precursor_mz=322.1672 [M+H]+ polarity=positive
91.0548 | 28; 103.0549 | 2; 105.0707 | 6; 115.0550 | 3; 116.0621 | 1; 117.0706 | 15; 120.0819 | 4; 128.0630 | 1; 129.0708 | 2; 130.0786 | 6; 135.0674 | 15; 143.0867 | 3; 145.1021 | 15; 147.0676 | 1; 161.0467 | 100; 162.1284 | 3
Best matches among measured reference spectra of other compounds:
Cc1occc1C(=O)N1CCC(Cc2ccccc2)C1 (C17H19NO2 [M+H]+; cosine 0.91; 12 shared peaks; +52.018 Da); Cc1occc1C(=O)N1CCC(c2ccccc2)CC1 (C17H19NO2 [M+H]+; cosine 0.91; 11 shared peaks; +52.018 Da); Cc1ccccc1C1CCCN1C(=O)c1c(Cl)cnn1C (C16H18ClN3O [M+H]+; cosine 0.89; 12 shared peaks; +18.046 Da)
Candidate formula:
C18H19N5O
Which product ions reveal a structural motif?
91.0548 = benzyl/tropylium
Groups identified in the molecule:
urea, benzene ring, pyridine
Output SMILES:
CC1(C)C(NC(=O)Nc2nc3ccccn3n2)C1c1ccccc1
Instrument:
Bruker timsTOF Pro 2
CE:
40 eV
CCS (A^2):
181.0
